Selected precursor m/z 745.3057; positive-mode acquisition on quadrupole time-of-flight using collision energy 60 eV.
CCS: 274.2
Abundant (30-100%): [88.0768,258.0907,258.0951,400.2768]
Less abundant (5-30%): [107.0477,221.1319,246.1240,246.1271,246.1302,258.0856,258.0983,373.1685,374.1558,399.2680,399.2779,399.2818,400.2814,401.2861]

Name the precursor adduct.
[2M+H]+
Determine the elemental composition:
C20H21FN2O4
Structure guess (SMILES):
C(=O)(COc1ccc(F)cc1)Nc1ccc(CC(=O)N2CCOCC2)cc1
